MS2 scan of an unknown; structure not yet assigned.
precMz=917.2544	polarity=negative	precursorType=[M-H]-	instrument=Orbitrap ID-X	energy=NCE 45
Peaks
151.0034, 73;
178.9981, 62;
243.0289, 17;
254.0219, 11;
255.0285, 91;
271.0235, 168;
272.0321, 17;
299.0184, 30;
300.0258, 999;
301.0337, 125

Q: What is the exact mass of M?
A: 918.2641
Q: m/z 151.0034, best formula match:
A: C7H3O4-
Q: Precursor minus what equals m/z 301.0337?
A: C24H40O18
Q: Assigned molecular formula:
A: C39H50O25
Q: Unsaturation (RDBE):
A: 15
Q: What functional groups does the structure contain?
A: phenol; alcohol; glycoside; benzene ring
Q: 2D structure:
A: O(CC1OC(Oc2c(-c3ccc(O)c(O)c3)oc3cc(O)cc(O)c3c2=O)C(OC2OC(C)C(O)C(OC3OC(CO)C(O)C(O)C3O)C2O)C(O)C1O)C1OC(C)C(O)C(O)C1O
Q: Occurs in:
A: Monteverdia aquifolia
